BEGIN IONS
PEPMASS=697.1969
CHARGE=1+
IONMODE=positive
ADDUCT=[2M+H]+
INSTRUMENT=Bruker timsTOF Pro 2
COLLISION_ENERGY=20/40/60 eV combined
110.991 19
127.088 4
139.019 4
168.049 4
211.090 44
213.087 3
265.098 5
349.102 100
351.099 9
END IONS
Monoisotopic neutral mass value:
348.0944
Which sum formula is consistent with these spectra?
C17H17FN2O3S
Write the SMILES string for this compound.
O=C(c1cccs1)N1CCCN(C(=O)c2c(O)cccc2F)CC1
